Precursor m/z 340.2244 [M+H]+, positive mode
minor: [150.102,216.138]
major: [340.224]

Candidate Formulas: C18H25N7 (-0.1 ppm), C16H34ClNO4 (-1.5 ppm), C10H29N9O2S (+1.9 ppm), C15H34FN3S2 (-2.0 ppm), C15H26FN7O (-3.4 ppm); 12 CHNOPSFCl formulas within 5 ppm
Formula: C18H25N7
Smiles: c1(N2CCCC2)nccc(N2CCN(c3ncnc(C)c3C)CC2)n1
Instrument: Orbitrap ID-X
Collision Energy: NCE 20
